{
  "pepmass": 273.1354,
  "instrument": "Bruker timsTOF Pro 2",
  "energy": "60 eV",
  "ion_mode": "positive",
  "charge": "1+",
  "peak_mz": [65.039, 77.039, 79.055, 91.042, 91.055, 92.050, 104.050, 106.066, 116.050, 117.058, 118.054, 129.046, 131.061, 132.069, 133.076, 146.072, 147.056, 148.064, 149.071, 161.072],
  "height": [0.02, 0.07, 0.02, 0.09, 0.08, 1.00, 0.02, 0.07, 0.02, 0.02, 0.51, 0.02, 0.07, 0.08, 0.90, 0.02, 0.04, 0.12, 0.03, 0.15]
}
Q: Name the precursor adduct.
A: [M+H]+
Q: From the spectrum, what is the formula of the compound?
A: C14H16N4O2
Q: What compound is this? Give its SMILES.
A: CCCc1nc(Cn2c(=O)n(C)c3ccccc32)no1
Q: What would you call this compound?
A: 1-methyl-3-[(5-propyl-1,2,4-oxadiazol-3-yl)methyl]-2,3-dihydro-1H-1,3-benzodiazol-2-one
